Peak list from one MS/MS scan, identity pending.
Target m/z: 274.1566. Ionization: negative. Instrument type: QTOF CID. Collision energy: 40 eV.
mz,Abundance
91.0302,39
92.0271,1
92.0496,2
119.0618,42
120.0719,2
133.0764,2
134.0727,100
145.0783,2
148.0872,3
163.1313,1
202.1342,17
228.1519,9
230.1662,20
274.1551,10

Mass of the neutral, [M-H]- basis: 274.1566 + 1.0073 = 275.1639 Da
Entry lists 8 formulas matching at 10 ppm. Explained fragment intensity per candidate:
C8H21N9S -0.7 ppm, 79%
C15H21N3O2 +1.8 ppm, 99%
C12H22FN3O3 -2.3 ppm, 16%
C13H26NO3P -4.2 ppm, 57%
C8H18FN9O +7.4 ppm, 88%
Second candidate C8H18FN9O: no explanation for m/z 230.1662. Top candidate C15H21N3O2: C14H20N3-.
Final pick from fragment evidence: C15H21N3O2, at +1.8 ppm, RDBE 7.
Explaining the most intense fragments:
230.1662 C14H20N3-, loss of carbon dioxide (CO2)
228.1519 C14H18N3-, loss of formic acid (or H2O + CO) (CH2O2)
202.1342 C12H16N3-, loss of C3H4O2
134.0727 C7H8N3-, loss of C8H12O2
119.0618 C7H7N2-, loss of C8H13NO2
91.0302 C5H3N2-, loss of C10H17NO2
Product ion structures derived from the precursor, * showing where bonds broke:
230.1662 *CCC1CCCN(c2ccnc(C3CC3)n2)C1
228.1519 *CCC1CCCN(c2ccnc(C3CC3)n2)C1
202.1342 *C1CCCN(c2ccnc(C3CC3)n2)C1
134.0727 *N(*)c1ccnc(C2CC2)n1
Answer: C15H21N3O2, O=C(O)CCC1CCCN(c2ccnc(C3CC3)n2)C1
Any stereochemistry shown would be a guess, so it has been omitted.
